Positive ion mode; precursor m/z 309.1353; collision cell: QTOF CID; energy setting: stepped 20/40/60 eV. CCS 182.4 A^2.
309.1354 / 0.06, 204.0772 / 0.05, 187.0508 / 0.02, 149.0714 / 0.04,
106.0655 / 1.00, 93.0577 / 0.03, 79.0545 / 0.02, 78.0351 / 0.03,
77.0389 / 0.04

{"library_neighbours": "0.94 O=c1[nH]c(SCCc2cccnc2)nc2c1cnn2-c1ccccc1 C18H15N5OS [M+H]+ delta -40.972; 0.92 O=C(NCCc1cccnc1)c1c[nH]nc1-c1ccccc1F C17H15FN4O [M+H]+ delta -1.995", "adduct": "[M+H]+", "formula": "C17H16N4O2", "rdbe": "12", "smiles": "O=C(NCCc1ccncc1)Nc1cc(-c2ccccc2)on1", "name": "3-(5-phenyl-1,2-oxazol-3-yl)-1-[2-(pyridin-4-yl)ethyl]urea"}
